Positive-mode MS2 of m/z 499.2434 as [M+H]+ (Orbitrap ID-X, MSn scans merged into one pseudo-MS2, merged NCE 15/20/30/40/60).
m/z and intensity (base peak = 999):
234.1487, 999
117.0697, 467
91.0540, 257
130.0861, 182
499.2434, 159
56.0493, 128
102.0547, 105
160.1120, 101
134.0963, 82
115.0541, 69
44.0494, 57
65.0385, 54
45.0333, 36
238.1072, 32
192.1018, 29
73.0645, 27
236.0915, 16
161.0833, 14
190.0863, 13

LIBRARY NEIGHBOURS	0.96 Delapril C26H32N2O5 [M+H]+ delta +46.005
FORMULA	C27H34N2O7
FRAGMENTS	234.1487 C14H20NO2+; 130.0861 C6H12NO2+; 117.0697 C9H9+; 91.0540 C7H7+; 56.0493 C3H6N+
DIAGNOSTIC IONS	91.0540 = benzyl/tropylium
SMILES	CCOC(=O)C(CCc1ccccc1)NC(C)C(=O)N1Cc2cc(OC)c(OC)cc2CC1C(=O)O
NAME	Moexipril
